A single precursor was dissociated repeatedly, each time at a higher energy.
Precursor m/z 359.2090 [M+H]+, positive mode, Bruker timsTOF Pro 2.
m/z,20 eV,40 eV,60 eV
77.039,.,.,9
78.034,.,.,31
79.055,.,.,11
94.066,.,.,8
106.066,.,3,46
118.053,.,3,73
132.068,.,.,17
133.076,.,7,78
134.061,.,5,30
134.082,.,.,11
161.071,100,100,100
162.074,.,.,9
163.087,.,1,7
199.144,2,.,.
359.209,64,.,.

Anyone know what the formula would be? C19H26N4O3
Propose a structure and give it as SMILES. C(=O)(c1ccc(NC2CC2)nc1)N1CCC(C2CCC(C(N)=O)O2)CC1
